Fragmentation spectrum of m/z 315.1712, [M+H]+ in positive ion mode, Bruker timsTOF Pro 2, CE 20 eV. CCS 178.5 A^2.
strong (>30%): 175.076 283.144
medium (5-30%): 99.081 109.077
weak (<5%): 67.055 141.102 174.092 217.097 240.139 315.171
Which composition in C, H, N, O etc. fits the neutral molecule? C18H22N2O3. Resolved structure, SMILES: COC1(c2noc(-c3cc4c(cc3O)CCCC4)n2)CCCC1.
